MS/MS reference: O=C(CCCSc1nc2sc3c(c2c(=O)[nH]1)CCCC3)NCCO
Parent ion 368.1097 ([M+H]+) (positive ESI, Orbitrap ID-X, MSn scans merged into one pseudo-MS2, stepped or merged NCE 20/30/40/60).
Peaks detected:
m/z 42.034|11.5(C2H4N+) 44.013|3.5(CH2NO+) 45.033|11.7(C2H5O+) 68.049|4.2(C4H6N+) 70.029|30.4(C3H4NO+) 112.076|6.4(C6H10NO+) 130.086|100.0(C6H12NO2+) 368.109|6.1(C16H22N3O3S2+)
